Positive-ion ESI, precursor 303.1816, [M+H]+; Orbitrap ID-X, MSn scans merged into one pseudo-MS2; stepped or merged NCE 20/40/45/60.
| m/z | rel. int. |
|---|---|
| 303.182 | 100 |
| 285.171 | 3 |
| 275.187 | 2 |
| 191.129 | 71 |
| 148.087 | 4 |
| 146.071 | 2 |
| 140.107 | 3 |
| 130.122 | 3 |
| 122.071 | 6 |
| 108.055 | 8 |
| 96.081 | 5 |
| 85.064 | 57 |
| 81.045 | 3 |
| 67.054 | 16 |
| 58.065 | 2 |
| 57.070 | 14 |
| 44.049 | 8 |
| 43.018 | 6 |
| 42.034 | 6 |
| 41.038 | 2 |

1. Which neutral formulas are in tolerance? C16H22N4O2 (+0.2 ppm), C11H23ClN8 (+3.0 ppm), C13H23FN4O3 (-3.6 ppm); 10 CHNOPSFCl formulas within 5 ppm
2. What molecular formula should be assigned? C16H22N4O2
3. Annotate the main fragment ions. 191.129 C10H15N4+; 85.064 C5H9O+; 67.054 C5H7+
4. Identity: 2-[5-(oxane-2-carbonyl)-octahydropyrrolo[3,4-c]pyrrol-2-yl]pyrimidine
5. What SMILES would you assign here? O=C(C1CCCCO1)N1CC2CN(c3ncccn3)CC2C1
